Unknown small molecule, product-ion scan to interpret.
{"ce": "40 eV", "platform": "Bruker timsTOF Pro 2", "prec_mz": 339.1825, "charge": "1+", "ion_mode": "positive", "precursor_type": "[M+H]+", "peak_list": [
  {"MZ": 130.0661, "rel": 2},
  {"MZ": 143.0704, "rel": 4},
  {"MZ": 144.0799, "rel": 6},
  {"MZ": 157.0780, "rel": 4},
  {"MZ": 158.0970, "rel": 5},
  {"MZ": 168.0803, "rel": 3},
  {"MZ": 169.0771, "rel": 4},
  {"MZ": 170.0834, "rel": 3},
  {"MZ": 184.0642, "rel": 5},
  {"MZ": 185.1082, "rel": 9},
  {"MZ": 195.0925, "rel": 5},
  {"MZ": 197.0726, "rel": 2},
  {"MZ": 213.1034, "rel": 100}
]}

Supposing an [M+H]+ ion, M works out to 339.1825 - 1.0073 = 338.1752 Da.
37 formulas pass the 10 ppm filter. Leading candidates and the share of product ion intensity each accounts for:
C10H24FN8O2P +2.5 ppm, 96%
C19H22N4O2 +2.8 ppm, 96%
C9H20F2N10O2 +4.0 ppm, 93%
C14H20F2N8 -7.9 ppm, 93%
Rather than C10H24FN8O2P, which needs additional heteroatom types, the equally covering C19H22N4O2 is selected (+2.8 ppm, RDBE 11).
Given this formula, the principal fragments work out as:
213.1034 C13H13N2O+, loss of C6H10N2O
195.0925 C13H11N2+, loss of C6H12N2O2
185.1082 C12H13N2+, loss of C7H10N2O2
184.0642 C11H8N2O+, loss of C8H15N2O
169.0771 C11H9N2+, loss of C8H14N2O2
These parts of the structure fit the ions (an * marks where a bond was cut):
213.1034 *C(=O)c1cnn(-c2ccccc2)c1CCC
185.1082 *c1cnn(-c2ccccc2)c1CCC
184.0642 *Cc1c(C(*)=O)cnn1-c1ccccc1
169.0771 *CCc1c(*)cnn1-c1ccccc1
Hence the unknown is CCCc1c(C(=O)NCc2nc(C)c(C)o2)cnn1-c1ccccc1, corresponding to C19H22N4O2.
